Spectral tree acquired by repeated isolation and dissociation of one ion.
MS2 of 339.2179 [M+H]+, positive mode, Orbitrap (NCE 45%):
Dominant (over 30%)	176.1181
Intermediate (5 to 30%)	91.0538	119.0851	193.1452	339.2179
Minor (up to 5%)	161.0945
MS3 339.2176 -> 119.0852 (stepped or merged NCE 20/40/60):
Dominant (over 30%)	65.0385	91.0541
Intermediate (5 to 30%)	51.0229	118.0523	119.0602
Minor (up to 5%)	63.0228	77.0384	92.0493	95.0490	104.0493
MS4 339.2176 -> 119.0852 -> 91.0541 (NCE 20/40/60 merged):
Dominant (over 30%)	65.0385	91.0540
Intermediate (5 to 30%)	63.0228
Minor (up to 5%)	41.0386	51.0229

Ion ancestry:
C20H27N4O+ -(C11H16N4O)-> C9H11+ -(C2H4)-> C7H7+
Which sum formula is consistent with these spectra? C20H26N4O. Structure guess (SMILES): CCC(C(=O)NC1CCc2nc(N(C)C)ncc2C1)c1ccccc1.
